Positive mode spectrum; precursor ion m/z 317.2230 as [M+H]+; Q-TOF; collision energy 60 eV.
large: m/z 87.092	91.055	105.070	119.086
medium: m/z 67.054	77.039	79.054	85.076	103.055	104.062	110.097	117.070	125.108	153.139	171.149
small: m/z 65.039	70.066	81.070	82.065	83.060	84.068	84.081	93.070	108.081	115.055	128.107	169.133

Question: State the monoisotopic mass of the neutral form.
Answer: 316.2151
Question: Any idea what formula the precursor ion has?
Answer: C19H29N2O2+
Question: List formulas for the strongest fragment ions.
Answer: 119.086 C9H11+, 117.070 C9H9+, 105.070 C8H9+, 91.055 C7H7+, 87.092 C4H11N2+
Question: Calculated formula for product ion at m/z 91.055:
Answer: C7H7+
Question: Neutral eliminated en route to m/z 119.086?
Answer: C10H18N2O2
Question: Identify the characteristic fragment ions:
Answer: 91.055 = benzyl/tropylium, 77.039 = phenyl
Question: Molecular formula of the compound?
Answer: C19H28N2O2
Question: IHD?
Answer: 7
Question: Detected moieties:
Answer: amide, alcohol, tertiary amine, benzene ring, piperazine
Question: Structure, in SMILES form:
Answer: Cc1cccc(CCC(=O)N2CCN(C3CCCC3O)CC2)c1
